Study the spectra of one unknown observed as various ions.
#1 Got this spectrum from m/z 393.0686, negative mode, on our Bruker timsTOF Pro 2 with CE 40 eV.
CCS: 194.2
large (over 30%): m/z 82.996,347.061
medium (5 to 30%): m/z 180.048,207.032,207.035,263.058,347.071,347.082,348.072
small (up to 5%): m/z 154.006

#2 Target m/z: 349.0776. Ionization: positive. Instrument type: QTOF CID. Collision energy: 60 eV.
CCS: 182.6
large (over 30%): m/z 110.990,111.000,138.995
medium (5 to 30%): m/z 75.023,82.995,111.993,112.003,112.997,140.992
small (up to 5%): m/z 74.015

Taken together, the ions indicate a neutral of 348.0704 from 393.0686 as [M+HCOO]-, 348.0703 from 349.0776 as [M+H]+.
{"formula": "C17H17ClN2O2S", "fragments": "from the [M+H]+ precursor, 138.995 C7H4ClO+, 111.000 C6H4Cl+, 110.990 C5H3OS+, 82.995 C4H3S+, 75.023 C6H3+", "smiles": "O=C(NC1CCN(C(=O)c2cccc(Cl)c2)CC1)c1ccsc1", "name": "N-[1-(3-chlorobenzoyl)piperidin-4-yl]thiophene-3-carboxamide"}
